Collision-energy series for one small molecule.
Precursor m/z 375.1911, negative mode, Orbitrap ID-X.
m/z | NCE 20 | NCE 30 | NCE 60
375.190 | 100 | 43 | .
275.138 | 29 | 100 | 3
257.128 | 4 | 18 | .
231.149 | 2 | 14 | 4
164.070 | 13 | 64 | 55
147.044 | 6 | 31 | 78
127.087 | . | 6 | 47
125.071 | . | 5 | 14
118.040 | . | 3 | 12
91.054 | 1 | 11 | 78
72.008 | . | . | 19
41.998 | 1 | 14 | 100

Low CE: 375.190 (C20H27N2O5-) most intense. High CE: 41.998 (CNO-) most intense.
Question: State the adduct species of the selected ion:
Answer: [M-H]-
Question: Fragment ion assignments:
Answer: 275.138 C15H19N2O3-; 257.128 C15H17N2O2-; 231.149 C14H19N2O-; 164.070 C9H10NO2-; 147.044 C9H7O2-; 127.087 C6H11N2O-; 125.071 C6H9N2O-; 91.054 C7H7-
Question: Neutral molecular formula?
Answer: C20H28N2O5
Question: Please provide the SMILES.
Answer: CC(C)(C)OC(=O)N1CCC(C(=O)NC(Cc2ccccc2)C(=O)O)CC1
